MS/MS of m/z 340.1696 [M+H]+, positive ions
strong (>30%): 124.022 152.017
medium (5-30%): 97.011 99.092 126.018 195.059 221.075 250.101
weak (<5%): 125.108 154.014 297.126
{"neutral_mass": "339.1617", "candidate_formulas": "C9H25N9OS2 (-0.1 ppm), C16H22F5NO (+0.5 ppm), C16H25N3O3S (+1.9 ppm), C10H26N7O2PS (+5.0 ppm), C9H19F6N7 (+5.0 ppm); 42 CHNOPSFCl formulas within 10 ppm", "formula": "C16H25N3O3S", "smiles": "CCOCC(O)CN1CCN(C(=O)c2cnc(C3CC3)s2)CC1", "instrument": "Bruker timsTOF Pro 2", "collision_energy": "40 eV", "ccs": "187.5"}
